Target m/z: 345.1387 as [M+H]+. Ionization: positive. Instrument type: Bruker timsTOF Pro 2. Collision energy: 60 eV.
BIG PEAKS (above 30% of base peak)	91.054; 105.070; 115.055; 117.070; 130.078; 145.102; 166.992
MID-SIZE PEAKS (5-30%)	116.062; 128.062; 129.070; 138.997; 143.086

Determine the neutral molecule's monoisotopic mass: 344.1307. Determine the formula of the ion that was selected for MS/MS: C17H21N4O2S+. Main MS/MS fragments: 166.992 C6H3N2O2S+, 145.102 C11H13+, 117.070 C9H9+, 105.070 C8H9+, 91.054 C7H7+. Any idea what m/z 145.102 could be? C11H13+. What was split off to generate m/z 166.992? C11H18N2. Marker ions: 91.054 = benzyl/tropylium. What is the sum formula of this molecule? C17H20N4O2S. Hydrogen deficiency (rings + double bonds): 10. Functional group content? amide, urea, benzene ring, thiazole. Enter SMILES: CCC1Cc2ccccc2CN1C(=O)NCc1nc(C(N)=O)cs1.
